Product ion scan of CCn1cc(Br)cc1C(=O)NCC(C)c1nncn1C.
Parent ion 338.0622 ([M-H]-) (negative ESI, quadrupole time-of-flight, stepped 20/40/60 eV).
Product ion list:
m/z | I | label
338.0624 | 1000 | C13H17BrN5O-
143.9450 | 912 | C4H3BrN-
310.0307 | 617 | C11H13BrN5O-
78.9195 | 208 | Br-
186.9513 | 124 | C5H4BrN2O-
165.0771 | 53 | C7H9N4O-
171.9770 | 27 | C6H7BrN-
94.0409 | 25 | C4H4N3-
